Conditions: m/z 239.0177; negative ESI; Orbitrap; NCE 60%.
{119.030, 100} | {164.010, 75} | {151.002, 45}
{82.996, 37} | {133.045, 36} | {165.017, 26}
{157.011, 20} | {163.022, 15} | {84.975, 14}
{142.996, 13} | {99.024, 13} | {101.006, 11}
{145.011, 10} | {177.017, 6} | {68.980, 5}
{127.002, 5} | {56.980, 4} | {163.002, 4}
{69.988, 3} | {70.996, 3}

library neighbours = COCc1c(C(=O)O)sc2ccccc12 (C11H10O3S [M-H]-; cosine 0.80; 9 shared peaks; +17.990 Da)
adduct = [M-H]-
neutral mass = 240.0256
formula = C11H9FO3S
precursor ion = C11H8FO3S-
smiles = COCc1c(C(=O)O)sc2cccc(F)c12
